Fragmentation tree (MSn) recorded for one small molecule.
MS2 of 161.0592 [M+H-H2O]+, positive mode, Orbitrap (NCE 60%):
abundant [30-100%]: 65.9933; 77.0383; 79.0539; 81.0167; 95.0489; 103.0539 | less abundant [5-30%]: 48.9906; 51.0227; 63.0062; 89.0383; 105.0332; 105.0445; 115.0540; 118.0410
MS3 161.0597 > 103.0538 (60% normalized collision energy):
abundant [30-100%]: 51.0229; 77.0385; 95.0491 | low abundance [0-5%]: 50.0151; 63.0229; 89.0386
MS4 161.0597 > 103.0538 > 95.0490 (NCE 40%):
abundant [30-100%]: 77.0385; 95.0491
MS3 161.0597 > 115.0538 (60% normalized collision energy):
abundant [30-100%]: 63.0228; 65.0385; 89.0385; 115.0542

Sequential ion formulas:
C10H9O2+ -(C2H2O2)-> C8H7+
C10H9O2+ -(CH2O2)-> C9H7+
{"formula": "C10H10O3", "smiles": "CC1COc2c(C(=O)O)cccc21"}
